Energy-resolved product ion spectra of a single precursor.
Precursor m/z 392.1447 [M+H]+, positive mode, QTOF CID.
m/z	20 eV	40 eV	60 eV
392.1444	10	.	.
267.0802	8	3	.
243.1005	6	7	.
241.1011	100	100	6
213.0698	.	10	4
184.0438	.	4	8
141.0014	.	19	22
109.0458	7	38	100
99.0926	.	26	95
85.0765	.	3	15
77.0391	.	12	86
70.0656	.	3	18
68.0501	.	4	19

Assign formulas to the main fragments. 109.0458 C7H6F+, 99.0926 C5H11N2+, 85.0765 C4H9N2+, 77.0391 C6H5+, 70.0656 C4H8N+, 68.0501 C4H6N+
Chemical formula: C19H22FN3O3S
What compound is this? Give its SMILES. O=C(NCc1ccc(F)cc1)N1CCCN(S(=O)(=O)c2ccccc2)CC1
What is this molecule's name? 4-(benzenesulfonyl)-N-[(4-fluorophenyl)methyl]-1,4-diazepane-1-carboxamide
